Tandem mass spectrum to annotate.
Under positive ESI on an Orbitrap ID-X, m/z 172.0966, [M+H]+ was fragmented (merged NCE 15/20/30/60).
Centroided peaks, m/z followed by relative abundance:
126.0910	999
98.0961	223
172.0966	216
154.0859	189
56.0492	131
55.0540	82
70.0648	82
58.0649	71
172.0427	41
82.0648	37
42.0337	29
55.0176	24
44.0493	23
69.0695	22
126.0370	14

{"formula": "C8H13NO3", "smiles": "CC(C(=O)O)N1CCCCC1=O"}
